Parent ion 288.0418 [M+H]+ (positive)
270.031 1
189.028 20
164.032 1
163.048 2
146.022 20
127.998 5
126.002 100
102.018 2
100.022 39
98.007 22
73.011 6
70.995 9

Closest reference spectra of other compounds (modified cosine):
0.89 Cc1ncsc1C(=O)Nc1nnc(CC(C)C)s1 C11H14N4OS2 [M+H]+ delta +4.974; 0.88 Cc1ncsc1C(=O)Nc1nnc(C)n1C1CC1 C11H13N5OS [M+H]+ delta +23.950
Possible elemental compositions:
C11H8F3N3OS (+1.8 ppm), C7H12Cl2FN5O2 (-2.4 ppm), C7H15FN3O2PS2 (+6.2 ppm); 49 CHNOPSFCl formulas within 10 ppm
Composition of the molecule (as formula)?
C11H8F3N3OS
Loss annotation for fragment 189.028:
C4H5NS
In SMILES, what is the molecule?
C(F)(F)(F)c1ccnc(NC(=O)c2scnc2C)c1
Which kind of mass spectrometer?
Bruker timsTOF Pro 2
Collision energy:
40 eV
Collision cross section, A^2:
158.4
